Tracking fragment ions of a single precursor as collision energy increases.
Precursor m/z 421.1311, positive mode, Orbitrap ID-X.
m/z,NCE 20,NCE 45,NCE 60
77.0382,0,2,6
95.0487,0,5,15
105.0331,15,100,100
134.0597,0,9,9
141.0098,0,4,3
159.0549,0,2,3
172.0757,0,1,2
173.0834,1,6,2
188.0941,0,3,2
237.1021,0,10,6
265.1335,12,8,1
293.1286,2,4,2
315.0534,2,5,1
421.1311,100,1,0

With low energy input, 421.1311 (C24H22ClN2O3+) is the prominent product ion; with high energy input, 105.0331 (C7H5O+) is.
Q: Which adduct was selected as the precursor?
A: [M+H]+
Q: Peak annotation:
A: 265.1335 C17H17N2O+; 105.0331 C7H5O+; 95.0487 C6H7O+
Q: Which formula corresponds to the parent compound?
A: C24H21ClN2O3
Q: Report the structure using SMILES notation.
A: O=C(COc1ccc(Cl)cc1)Nc1ccc2c(c1)N(C(=O)c1ccccc1)CCC2
